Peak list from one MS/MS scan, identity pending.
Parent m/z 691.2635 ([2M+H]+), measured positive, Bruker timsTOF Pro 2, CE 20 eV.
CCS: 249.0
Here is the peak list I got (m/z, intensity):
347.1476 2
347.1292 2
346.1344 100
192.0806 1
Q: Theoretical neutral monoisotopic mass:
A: 345.1289
Q: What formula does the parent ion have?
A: C36H35F4N6O4+
Q: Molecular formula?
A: C18H17F2N3O2
Q: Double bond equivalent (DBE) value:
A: 11
Q: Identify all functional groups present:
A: amide; aniline nitrogen; benzene ring; pyrrolidine; aryl fluoride
Q: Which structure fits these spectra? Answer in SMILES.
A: NC(=O)c1ccc(NC(=O)c2ccc(N3CCCC3)c(F)c2)cc1F
